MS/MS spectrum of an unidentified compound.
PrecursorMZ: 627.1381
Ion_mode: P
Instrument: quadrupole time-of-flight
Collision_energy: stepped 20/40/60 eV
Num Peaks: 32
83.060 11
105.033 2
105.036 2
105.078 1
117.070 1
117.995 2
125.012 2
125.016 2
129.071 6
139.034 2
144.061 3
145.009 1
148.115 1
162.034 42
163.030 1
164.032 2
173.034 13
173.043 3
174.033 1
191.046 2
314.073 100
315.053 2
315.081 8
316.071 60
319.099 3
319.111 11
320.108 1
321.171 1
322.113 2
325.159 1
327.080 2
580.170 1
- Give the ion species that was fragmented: [2M+H]+
- Formula: C13H16ClN3O2S
- Deduced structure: CCC(NS(=O)(=O)c1cnn(C)c1)c1cccc(Cl)c1
